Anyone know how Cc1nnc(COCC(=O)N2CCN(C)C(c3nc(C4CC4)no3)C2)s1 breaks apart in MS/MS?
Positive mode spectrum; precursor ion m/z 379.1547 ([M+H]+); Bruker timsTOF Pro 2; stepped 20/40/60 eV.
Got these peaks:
mz | rel. int.
97.077 | 11
98.084 | 17
111.092 | 5
113.017 | 53
140.095 | 4
143.028 | 32
155.082 | 4
156.090 | 7
171.023 | 65
269.107 | 100
379.155 | 3
CCS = 185.0
